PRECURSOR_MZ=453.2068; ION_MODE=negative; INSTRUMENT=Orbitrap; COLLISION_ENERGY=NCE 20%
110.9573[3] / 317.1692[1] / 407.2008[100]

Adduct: [M+HCOO]-. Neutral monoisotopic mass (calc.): 408.2083. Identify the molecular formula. C21H32N2O4S. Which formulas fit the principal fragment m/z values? 407.2008 C21H31N2O4S-. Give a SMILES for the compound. C(CCC)C1CCC(C(=O)Nc2ccc(S(=O)(=O)N3CCOCC3)cc2)CC1.
